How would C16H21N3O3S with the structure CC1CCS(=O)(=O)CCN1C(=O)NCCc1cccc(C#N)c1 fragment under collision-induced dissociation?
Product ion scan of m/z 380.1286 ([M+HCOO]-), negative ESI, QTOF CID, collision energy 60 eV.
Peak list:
strong (>30%): 63.962 64.970 90.985
medium (5-30%): 136.040 136.044 162.060
weak (<5%): 116.050
CCS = 195.6
